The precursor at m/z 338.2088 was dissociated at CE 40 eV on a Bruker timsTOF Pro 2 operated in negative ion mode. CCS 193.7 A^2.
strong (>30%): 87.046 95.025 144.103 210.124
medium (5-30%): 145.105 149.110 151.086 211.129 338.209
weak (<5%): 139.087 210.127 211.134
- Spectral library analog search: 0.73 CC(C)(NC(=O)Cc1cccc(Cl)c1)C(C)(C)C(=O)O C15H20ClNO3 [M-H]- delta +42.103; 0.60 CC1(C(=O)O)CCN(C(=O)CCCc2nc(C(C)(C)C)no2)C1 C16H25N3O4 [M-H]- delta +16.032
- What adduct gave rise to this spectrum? [M-H]-
- Calc. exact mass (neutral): 339.2158
- Suggest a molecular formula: C17H29N3O4
- 2D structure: CC(C)(C)c1noc(CCCC(=O)NC(C)(C)C(C)(C)C(=O)O)n1
- Substance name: 3-[4-(3-tert-butyl-1,2,4-oxadiazol-5-yl)butanamido]-2,2,3-trimethylbutanoic acid
